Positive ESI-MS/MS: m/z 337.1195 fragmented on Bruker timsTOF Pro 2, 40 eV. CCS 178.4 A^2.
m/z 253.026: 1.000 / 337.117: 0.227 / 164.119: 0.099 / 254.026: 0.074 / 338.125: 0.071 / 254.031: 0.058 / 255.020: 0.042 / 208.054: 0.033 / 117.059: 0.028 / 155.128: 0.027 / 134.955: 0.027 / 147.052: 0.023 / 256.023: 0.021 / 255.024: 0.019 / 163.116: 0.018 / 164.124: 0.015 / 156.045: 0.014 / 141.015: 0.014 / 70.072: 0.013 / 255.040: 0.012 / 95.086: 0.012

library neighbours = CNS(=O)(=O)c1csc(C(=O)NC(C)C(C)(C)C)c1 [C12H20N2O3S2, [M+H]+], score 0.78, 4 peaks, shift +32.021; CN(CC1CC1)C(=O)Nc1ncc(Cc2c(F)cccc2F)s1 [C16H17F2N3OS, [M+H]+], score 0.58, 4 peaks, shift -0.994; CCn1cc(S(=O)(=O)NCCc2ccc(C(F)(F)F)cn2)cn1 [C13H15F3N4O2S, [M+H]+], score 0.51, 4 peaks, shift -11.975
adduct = [M+Na]+
candidate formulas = C14H22N2O4S (+0.8 ppm), C22H18O2 (-1.3 ppm), C15H23O5P (+6.3 ppm); 48 CHNOPSFCl formulas within 10 ppm
formula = C14H22N2O4S
smiles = CC1(C)CN(C(=O)c2ccc(CNS(C)(=O)=O)o2)C1(C)C
